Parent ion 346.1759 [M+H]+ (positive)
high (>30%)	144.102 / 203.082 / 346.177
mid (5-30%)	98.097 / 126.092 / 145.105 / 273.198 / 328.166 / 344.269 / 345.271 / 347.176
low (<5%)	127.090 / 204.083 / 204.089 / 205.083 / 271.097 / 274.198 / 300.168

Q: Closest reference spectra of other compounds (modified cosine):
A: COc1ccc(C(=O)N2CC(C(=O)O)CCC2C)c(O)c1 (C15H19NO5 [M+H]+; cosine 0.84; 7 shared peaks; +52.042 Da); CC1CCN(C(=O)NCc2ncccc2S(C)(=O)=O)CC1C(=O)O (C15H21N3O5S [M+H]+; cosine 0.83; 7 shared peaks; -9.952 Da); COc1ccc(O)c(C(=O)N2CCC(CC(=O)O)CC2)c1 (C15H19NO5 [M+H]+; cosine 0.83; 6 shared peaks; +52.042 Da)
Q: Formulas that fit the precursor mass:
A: C18H23N3O4 (-0.7 ppm), C10H25ClFN7O3 (-1.5 ppm), C16H28NO5P (-5.5 ppm), C14H19N9O2 (+7.1 ppm), C21H25ClFN (+7.7 ppm); 49 CHNOPSFCl formulas within 10 ppm
Q: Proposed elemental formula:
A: C18H23N3O4
Q: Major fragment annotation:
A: 328.166 C18H22N3O3+; 203.082 C11H11N2O2+; 144.102 C7H14NO2+
Q: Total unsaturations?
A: 9
Q: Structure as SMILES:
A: CC1CC(C(=O)O)CN(C(=O)CCCc2ccc3[nH]c(=O)[nH]c3c2)C1
Q: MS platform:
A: Bruker timsTOF Pro 2
Q: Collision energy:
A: 20 eV
Q: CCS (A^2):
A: 181.3
